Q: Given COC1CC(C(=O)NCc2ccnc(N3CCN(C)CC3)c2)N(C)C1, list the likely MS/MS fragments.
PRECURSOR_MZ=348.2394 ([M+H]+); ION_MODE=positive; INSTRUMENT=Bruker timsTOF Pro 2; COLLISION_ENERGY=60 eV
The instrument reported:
less abundant [5–30 %]: m/z 114.0918 [C6H12NO+]	121.0766 [C7H9N2+]	134.0847 [C8H10N2+]	160.1000 [C10H12N2+]	174.1036 [C10H12N3+]	178.0984 [C9H12N3O+]
abundant [> 30 %]: m/z 82.0658 [C5H8N+]	148.0873 [C8H10N3+]
CCS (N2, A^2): 185.4
